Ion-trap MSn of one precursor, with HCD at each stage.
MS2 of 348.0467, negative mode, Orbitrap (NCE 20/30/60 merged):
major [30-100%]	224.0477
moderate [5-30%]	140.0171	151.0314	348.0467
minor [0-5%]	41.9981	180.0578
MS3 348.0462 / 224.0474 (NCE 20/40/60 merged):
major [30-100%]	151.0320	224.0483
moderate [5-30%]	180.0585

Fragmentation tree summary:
C17H15ClNO3S-, minus C6H4OS gives C11H11ClNO2-
How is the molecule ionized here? [M-H]-. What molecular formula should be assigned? C17H16ClNO3S. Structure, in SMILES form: O=C(O)C1CN(C(=O)Cc2ccsc2)CC1c1ccc(Cl)cc1. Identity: (3S,4R)-4-(4-chlorophenyl)-1-[2-(thiophen-3-yl)acetyl]pyrrolidine-3-carboxylic acid.
